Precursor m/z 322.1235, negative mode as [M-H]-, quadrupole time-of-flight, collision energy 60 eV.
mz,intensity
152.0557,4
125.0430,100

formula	C15H21N3O3S
fragments	152.0557 C8H10NS-
rdbe	7
smiles	NC(=O)C1(O)CCN(C(=O)c2scnc2C2CCCC2)CC1
